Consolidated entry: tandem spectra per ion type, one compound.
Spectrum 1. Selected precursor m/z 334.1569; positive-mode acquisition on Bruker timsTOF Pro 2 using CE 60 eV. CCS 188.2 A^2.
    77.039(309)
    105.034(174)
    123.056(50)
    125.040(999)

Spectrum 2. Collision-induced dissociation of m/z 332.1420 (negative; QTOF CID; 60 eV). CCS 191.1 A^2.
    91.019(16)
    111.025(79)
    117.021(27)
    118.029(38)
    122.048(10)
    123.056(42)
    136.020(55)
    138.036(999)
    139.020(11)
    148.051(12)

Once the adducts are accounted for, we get 333.1496 from 334.1569 as [M+H]+; 333.1493 from 332.1420 as [M-H]-.
Formula:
C17H20FN3O3
Assign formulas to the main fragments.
from the [M+H]+ precursor, 125.040 C7H6FO+; 123.056 C6H7N2O+
2D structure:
Cc1nc(C(=O)NCc2ccc(OC(C)C)c(F)c2)c(=O)[nH]c1C
